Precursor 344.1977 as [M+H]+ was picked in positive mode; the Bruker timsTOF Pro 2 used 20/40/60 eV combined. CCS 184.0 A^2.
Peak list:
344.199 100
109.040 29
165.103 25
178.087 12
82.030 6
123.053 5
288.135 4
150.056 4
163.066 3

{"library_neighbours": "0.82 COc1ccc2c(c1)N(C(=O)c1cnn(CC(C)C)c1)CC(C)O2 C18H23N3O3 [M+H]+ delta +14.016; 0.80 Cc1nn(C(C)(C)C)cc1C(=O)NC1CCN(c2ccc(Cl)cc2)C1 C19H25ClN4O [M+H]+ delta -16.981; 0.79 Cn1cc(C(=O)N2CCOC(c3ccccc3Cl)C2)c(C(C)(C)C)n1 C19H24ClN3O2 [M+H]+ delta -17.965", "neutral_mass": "343.1896", "candidate_formulas": "C19H25N3O3 (+2.4 ppm), C9H23F2N9O3 (+3.6 ppm), C11H29N5O5S (+4.3 ppm), C16H29N3O3S (-7.4 ppm), C13H30ClN3O5 (+8.8 ppm); 39 CHNOPSFCl formulas within 10 ppm", "formula": "C19H25N3O3", "precursor_ion": "C19H26N3O3+", "fragments": "288.135 C15H18N3O3+; 178.087 C10H12NO2+; 165.103 C9H13N2O+; 150.056 C8H8NO2+; 109.040 C5H5N2O+; 82.030 C4H4NO+", "neutral_losses": "C4H8 (butene) to 288.135", "smiles": "CC(C)(C)c1nn(C)cc1C(=O)N1CC(C)Oc2ccc(OC)cc21"}
